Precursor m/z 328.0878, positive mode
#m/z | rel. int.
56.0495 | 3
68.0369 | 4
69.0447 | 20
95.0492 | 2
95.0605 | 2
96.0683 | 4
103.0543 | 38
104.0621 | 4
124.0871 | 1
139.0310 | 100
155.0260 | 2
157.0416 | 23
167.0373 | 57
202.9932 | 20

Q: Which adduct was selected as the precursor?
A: [M+H]+
Q: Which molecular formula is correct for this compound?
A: C14H18ClN3O2S
Q: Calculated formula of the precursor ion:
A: C14H19ClN3O2S+
Q: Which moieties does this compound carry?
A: sulfonamide, benzene ring, imidazole, aryl chloride
Q: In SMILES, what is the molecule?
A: Cc1cc(S(=O)(=O)NCCCn2ccnc2)c(C)cc1Cl
Q: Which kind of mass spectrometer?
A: Orbitrap ID-X
Q: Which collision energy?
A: NCE 60%
